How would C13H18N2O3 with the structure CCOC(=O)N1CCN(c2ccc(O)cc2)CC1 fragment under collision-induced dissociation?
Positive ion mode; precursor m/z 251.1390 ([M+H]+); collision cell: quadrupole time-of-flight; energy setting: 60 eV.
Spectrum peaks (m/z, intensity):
-----
1) 77.039,0.445
2) 91.055,0.598
3) 94.042,0.793
4) 106.066,0.234
5) 107.049,0.718
6) 108.045,0.445
7) 117.058,0.261
8) 118.066,0.336
9) 120.045,0.588
10) 121.053,0.759
11) 134.060,0.906
12) 136.076,1.000
-----
